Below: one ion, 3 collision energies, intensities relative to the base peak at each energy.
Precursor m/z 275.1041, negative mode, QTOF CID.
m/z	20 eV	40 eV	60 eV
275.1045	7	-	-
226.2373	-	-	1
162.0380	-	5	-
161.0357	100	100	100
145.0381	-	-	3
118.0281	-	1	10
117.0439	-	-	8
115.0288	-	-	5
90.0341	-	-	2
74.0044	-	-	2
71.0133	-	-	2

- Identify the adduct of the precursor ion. [M-H]-
- Write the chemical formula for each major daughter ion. 161.0357 C8H5N2O2-
- Molecular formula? C14H16N2O4
- Inferred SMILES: CC(C)OC(=O)CCn1c(=O)[nH]c2ccccc2c1=O
